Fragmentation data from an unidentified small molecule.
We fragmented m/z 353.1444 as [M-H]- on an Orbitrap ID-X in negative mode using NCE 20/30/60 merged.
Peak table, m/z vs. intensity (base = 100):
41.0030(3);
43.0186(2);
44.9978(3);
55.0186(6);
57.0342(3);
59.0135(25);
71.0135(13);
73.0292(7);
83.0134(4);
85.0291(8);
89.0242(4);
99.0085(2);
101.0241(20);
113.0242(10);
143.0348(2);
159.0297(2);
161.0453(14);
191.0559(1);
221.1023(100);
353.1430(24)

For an [M-H]- ion, the uncharged species has mass 353.1444 + 1.0073 = 354.1517 Da.
For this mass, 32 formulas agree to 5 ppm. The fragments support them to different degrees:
C13H21F3N4O4 +0.5 ppm, 100%
C11H18N10O4 +1.2 ppm, 100%
C14H26O10 -2.6 ppm, 100%
C10H22N6O8 +5.0 ppm, 100%
Coverage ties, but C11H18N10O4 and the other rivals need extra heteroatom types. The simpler C14H26O10 is right (-2.6 ppm; RDBE 2).
The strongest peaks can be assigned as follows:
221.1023 C9H17O6-, loss of an anhydropentose (C5H8O4)
161.0453 C6H9O5-, loss of C8H16O5
101.0241 C4H5O3-, loss of C10H20O7
71.0135 C3H3O2-, loss of C11H22O8
59.0135 C2H3O2-, loss of C12H22O8; acetate or sugar cross-ring ion
Solution: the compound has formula C14H26O10 and SMILES CCCOC1OC(CO)C(O)C(O)C1OC1OCC(O)C(O)C1O.
